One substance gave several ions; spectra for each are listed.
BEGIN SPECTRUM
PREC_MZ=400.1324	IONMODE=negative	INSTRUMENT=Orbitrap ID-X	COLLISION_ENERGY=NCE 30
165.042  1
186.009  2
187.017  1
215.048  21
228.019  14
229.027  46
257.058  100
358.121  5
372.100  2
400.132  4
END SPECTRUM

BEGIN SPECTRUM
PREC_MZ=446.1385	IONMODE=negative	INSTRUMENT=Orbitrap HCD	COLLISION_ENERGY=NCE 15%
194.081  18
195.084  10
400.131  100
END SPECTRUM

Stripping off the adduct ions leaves 401.1397 from 400.1324 as [M-H]-, 401.1403 from 446.1385 as [M+HCOO]-.
1. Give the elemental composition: C20H23N3O4S
2. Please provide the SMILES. c1[nH]c2ccccc2c1CCNS(=O)(=O)c1cc(NC(C)=O)ccc1OCC
